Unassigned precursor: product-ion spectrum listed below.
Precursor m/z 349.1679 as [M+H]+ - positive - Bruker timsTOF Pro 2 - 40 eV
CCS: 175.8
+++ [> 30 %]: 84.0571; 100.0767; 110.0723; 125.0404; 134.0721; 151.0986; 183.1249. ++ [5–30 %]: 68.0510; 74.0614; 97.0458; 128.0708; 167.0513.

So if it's [M+H]+, the molecule itself is 349.1679 - 1.0073 = 348.1606 Da.
formula_candidates=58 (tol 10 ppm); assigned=C17H21FN4O3; error=+2.5 ppm; rdbe=9
Interpreting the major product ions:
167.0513 C9H8FO2+, loss of C8H14N4O
125.0404 C7H6FO+, loss of C10H16N4O2
100.0767 C5H10NO+, loss of C12H12FN3O2
97.0458 C6H6F+, loss of C11H16N4O3
84.0571 C3H6N3+, loss of C14H16FNO3
74.0614 C3H8NO+, loss of C14H14FN3O2
68.0510 C4H6N+, loss of C13H16FN3O3
Proposed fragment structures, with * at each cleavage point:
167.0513 *C(=O)CCOc1ccccc1F
125.0404 *COc1ccccc1F
100.0767 *C1CC(OC)CN1*
97.0458 *c1ccccc1F
Everything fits c1(C2CC(OC)CN2C(=O)CCOc2ccccc2F)nc(C)n[nH]1, a C17H21FN4O3 molecule.
